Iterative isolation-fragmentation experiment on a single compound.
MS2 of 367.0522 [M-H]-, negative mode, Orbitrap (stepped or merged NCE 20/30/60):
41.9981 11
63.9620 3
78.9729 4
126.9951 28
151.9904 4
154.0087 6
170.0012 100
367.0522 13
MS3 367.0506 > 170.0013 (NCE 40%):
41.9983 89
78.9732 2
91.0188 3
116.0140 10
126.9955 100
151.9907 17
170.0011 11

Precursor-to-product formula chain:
C16H16ClN2O4S- -(C9H11NO2S)-> C7H5ClNO2-
- Neutral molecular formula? C16H17ClN2O4S
- What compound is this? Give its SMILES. COc1ccc(Cl)cc1C(=O)NCCc1ccc(S(N)(=O)=O)cc1
